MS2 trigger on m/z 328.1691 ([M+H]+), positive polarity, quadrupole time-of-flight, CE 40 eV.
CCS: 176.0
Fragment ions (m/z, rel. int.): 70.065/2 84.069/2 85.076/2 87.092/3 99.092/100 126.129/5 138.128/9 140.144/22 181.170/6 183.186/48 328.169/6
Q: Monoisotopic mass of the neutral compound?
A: 327.1617
Q: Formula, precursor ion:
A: C15H26N3O3S+
Q: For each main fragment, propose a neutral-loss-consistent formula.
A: 183.186 C11H23N2+; 140.144 C9H18N+; 99.092 C5H11N2+
Q: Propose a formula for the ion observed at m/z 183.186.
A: C11H23N2+
Q: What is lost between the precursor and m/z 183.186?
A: C4H3NO3S
Q: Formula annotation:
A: C15H25N3O3S
Q: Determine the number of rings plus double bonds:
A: 5
Q: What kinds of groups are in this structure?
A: tertiary amine, sulfonamide, piperazine
Q: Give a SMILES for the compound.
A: O=S(=O)(Cc1ccon1)N1CCN(CCC2CCCC2)CC1
